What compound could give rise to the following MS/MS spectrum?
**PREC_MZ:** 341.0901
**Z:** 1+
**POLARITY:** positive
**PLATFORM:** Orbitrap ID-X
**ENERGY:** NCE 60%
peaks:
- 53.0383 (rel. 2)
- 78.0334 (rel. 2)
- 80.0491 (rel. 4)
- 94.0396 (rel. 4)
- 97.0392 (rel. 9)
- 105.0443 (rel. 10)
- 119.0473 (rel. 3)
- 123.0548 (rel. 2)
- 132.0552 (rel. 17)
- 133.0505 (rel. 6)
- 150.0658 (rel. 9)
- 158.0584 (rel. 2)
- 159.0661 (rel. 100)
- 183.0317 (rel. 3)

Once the [M+H]+ adduct is accounted for, M = 341.0901 - 1.0073 = 340.0828 Da.
Accurate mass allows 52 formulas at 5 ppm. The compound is C16H13ClN6O (-3.3 ppm, 13 rings plus double bonds).
MS2 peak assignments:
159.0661 C8H7N4+, loss of C8H7ClN2O
133.0505 C6H5N4+, loss of C10H9ClN2O
132.0552 C7H6N3+, loss of C9H8ClN3O
105.0443 C6H5N2+, loss of C10H9ClN4O
94.0396 C4H4N3+, loss of C12H10ClN3O
Answer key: 3-{3-[(5-chloro-1,3-benzoxazol-2-yl)(methyl)amino]azetidin-1-yl}pyrazine-2-carbonitrile (C16H13ClN6O); SMILES CN(c1nc2cc(Cl)ccc2o1)C1CN(c2nccnc2C#N)C1
